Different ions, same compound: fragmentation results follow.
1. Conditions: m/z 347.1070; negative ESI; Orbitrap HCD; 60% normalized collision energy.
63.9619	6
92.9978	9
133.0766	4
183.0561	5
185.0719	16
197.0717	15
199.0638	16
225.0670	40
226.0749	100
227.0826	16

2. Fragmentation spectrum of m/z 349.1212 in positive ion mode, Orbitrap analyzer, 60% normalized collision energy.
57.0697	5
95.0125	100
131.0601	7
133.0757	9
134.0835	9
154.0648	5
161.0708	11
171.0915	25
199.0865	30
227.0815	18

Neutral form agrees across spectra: 348.1143 from 347.1070 as [M-H]-; 348.1139 from 349.1212 as [M+H]+.
FORMULA	C17H20N2O4S
FRAGMENTS	from the [M-H]- precursor, 227.0826 C13H11N2O2-, 226.0749 C13H10N2O2-, 225.0670 C13H9N2O2-, 199.0638 C12H9NO2-, 185.0719 C11H9N2O-
SMILES	c12cc(NS(=O)(=O)CC(C)C)ccc1CCN2C(=O)c1ccco1
